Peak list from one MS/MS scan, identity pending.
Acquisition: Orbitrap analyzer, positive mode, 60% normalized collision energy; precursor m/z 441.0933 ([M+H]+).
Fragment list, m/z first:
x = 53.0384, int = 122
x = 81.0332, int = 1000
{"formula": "C22H20N2O4S2", "smiles": "c1coc(CN(C(=O)c2cccc(S(C)(=O)=O)c2)c2nc3c(C)ccc(C)c3s2)c1"}
